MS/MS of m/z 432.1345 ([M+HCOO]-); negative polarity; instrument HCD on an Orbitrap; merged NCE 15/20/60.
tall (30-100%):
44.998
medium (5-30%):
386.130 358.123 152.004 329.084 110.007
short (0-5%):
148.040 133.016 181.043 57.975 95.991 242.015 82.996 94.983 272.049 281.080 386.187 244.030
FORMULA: C18H21N5O3S
SMILES: CCNC(=O)Cn1cc(-c2csc(-c3ccc(OCC)c(OC)c3)n2)nn1
